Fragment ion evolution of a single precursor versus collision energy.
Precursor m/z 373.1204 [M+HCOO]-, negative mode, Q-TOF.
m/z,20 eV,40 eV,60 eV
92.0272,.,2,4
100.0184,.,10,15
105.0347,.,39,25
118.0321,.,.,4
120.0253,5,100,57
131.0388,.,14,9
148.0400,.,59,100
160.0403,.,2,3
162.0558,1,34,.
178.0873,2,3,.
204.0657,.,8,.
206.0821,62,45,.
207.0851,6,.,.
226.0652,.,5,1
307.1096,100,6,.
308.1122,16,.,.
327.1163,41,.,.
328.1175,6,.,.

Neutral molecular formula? C18H17FN2O3
Structural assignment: CC(O)CNC(=O)c1cccc(OCc2ccc(C#N)c(F)c2)c1
